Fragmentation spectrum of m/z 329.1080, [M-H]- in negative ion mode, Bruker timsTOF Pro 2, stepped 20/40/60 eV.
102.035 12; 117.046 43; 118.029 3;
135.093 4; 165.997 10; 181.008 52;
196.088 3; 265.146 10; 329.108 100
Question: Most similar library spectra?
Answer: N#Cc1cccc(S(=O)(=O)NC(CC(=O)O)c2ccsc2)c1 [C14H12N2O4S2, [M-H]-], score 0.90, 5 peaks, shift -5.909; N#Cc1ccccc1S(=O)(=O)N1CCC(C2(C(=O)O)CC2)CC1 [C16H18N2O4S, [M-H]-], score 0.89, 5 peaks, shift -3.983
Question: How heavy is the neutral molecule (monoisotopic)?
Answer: 330.1150
Question: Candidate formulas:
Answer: C16H18N4O2S (+0.7 ppm), C14H23N2O3PS (-4.3 ppm), C9H21ClFN6O2P (+5.0 ppm); 64 CHNOPSFCl formulas within 10 ppm
Question: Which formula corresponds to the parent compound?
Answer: C16H18N4O2S
Question: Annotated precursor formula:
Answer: C16H17N4O2S-
Question: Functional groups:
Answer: nitrile; sulfonamide; benzene ring; piperidine; pyrazole
Question: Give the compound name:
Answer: 3-{[2-(3-methyl-1H-pyrazol-5-yl)piperidin-1-yl]sulfonyl}benzonitrile
Question: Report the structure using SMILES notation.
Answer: Cc1cc(C2CCCCN2S(=O)(=O)c2cccc(C#N)c2)[nH]n1
